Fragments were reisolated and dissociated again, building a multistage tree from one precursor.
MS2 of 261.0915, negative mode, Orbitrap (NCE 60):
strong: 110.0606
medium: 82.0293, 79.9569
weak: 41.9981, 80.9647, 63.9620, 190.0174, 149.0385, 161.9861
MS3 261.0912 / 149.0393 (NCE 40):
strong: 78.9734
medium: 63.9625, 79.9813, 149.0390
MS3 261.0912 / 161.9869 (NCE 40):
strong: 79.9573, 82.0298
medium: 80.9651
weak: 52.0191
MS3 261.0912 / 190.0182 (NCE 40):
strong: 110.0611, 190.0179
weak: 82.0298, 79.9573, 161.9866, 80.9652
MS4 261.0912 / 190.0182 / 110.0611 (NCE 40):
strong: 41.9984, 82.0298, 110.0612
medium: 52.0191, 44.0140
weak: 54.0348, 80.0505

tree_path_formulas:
C10H17N2O4S-, minus C6H8O2 gives C4H9N2O2S-
C10H17N2O4S-, minus C6H13N gives C4H4NO4S-
C10H17N2O4S-, minus C4H9N gives C6H8NO4S-, minus O3S gives C6H8NO-
Adduct: [M-H]-
Formula: C10H18N2O4S
Smiles: O=C(O)C1CCC(NS(=O)(=O)N2CCCC2)C1
